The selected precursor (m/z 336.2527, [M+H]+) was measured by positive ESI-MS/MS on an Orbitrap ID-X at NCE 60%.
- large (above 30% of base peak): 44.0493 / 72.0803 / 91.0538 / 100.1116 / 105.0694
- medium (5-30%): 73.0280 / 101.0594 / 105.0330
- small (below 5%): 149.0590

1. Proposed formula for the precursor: C20H34NO3+
2. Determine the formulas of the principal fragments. 100.1116 C6H14N+, 72.0803 C4H10N+, 44.0493 C2H6N+
3. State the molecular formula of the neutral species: C20H33NO3
4. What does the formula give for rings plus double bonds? 5
5. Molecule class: Phenylpropanes
6. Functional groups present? ester, tertiary amine, benzene ring
7. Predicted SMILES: CCN(CC)CCOCCOC(=O)C(CC)(CC)c1ccccc1
8. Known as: Oxeladin
